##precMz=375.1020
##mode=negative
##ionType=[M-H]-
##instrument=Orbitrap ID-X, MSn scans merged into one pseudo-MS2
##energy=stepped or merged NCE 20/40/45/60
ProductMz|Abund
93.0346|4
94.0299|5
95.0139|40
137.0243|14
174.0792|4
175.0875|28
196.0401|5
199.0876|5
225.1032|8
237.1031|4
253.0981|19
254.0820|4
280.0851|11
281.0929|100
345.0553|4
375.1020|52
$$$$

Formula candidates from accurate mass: C18H20N2O5S (0.0 ppm), C18H18ClFN4O2 (-2.5 ppm), C20H21ClO5 (+4.1 ppm); 71 CHNOPSFCl formulas within 5 ppm. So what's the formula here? C18H20N2O5S. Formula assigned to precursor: C18H19N2O5S-. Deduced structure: COc1ccc(OC)c(S(=O)(=O)Nc2cccc(N3CCCC3=O)c2)c1.
